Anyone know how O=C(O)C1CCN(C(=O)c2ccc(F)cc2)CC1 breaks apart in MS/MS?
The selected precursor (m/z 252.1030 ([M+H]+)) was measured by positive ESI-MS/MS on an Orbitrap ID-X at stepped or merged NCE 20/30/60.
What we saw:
123.0237 100
252.1028 27
113.0393 21
112.0753 9
206.0974 3
234.0923 2
